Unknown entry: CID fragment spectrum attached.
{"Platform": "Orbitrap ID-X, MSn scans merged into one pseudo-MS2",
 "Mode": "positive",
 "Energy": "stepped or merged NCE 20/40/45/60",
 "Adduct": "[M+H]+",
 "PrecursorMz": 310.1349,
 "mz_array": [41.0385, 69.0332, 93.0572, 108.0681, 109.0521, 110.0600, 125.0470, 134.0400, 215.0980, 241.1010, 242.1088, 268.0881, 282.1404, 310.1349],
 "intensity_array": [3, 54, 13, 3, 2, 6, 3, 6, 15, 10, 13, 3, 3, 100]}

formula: C18H16FN3O
class: Organoheterocyclic compounds > Azoles > Imidazoles
groups: amide; benzene ring; pyridine; imidazole; aryl fluoride
smiles: Cc1ccn2c(NC(=O)C3CC3)c(-c3ccc(F)cc3)nc2c1
name: N-[2-(4-fluorophenyl)-7-methylimidazo[1,2-a]pyridin-3-yl]cyclopropanecarboxamide
